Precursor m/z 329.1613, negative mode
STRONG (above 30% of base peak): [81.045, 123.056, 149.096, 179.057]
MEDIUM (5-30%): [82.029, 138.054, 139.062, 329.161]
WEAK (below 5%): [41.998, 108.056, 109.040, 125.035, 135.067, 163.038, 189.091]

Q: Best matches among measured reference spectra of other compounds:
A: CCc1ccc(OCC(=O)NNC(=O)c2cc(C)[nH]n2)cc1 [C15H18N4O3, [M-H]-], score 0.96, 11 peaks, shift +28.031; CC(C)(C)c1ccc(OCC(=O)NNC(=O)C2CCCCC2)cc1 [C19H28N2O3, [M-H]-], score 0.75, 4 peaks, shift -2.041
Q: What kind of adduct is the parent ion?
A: [M-H]-
Q: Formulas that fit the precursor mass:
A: C14H26ClF3N2O (0.0 ppm), C11H23N8O2P (+1.3 ppm), C17H22N4O3 (-1.9 ppm), C12H22F4N4O2 (+2.1 ppm), C9H24ClFN8O2 (-2.7 ppm); 22 CHNOPSFCl formulas within 5 ppm
Q: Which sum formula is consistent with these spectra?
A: C17H22N4O3
Q: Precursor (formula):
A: C17H21N4O3-
Q: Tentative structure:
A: Cc1ccc(C(C)C)c(OCC(=O)NNC(=O)c2cc(C)[nH]n2)c1
Q: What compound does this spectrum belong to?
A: N'-[(2-isopropyl-5-methylphenoxy)acetyl]-3-methyl-1H-pyrazole-5-carbohydrazide
Q: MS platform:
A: Orbitrap ID-X
Q: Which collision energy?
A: NCE 30
